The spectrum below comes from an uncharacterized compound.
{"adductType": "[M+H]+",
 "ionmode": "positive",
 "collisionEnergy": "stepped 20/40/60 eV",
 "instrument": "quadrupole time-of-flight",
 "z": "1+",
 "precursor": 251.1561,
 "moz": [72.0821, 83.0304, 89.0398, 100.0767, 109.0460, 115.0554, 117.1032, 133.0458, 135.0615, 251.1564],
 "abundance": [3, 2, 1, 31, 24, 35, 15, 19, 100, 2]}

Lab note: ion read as [M+H]+, so M = 251.1561 - 1.0073 = 250.1488 Da.
Note: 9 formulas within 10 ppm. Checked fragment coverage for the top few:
C11H20F2N2O2 -1.8 ppm, 20%
C14H19FN2O +2.7 ppm, 97%
C17H18N2 +7.3 ppm, 15%
C7H16F2N8 +8.9 ppm, 51%
C9H22N4O2S +9.9 ppm, 20%
The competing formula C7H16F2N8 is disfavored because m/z 100.0767, explained by C14H19FN2O as C5H10NO+, is not a subformula ion of it.
Highest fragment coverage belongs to C14H19FN2O, which deviates by +2.7 ppm and has RDBE 6.
What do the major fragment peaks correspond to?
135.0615 C9H8F+, loss of C5H12N2O
133.0458 C9H6F+, loss of C5H14N2O
117.1032 C5H13N2O+, loss of C9H7F
109.0460 C7H6F+, loss of C7H14N2O; fluorobenzyl
100.0767 C5H10NO+, loss of C9H10FN
Annotated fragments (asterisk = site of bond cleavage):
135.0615 *C1CCc2ccc(F)cc21
133.0458 *C1CCc2ccc(F)cc21
117.1032 *NCC(C)(C)C(N)=O
109.0460 *Cc1ccc(F)cc1*
The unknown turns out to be 3-[(6-fluoro-2,3-dihydro-1H-inden-1-yl)amino]-2,2-dimethylpropanamide; its formula is C14H19FN2O and its SMILES is CC(C)(CNC1CCc2ccc(F)cc21)C(N)=O.
